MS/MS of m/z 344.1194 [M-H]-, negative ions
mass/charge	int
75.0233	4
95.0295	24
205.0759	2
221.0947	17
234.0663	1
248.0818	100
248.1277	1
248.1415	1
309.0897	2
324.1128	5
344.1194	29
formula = C21H16FN3O
rdbe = 15
groups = amide; benzene ring; imidazole; aryl fluoride
name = N-[4-(1H-benzimidazol-2-yl)-2-methylphenyl]-2-fluorobenzamide
smiles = Cc1cc(-c2nc3ccccc3[nH]2)ccc1NC(=O)c1ccccc1F
instrument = Orbitrap ID-X
collision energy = NCE 45
